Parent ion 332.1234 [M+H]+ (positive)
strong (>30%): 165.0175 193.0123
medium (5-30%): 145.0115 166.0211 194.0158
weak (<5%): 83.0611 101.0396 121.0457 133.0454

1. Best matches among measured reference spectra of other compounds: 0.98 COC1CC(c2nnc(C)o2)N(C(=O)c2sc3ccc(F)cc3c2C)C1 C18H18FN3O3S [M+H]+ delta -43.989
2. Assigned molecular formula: C17H18FN3OS
3. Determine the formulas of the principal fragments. 193.0123 C10H6FOS+; 165.0175 C9H6FS+
4. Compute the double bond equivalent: 10
5. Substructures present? amide, benzene ring, thiophene, imidazole, aryl fluoride
6. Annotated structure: c1ccc2sc(C(=O)NCCCn3ccnc3C)c(C)c2c1F
7. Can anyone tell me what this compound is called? 4-fluoro-3-methyl-N-[3-(2-methyl-1H-imidazol-1-yl)propyl]-1-benzothiophene-2-carboxamide
8. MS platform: Bruker timsTOF Pro 2
9. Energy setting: 60 eV
10. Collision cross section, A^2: 177.4
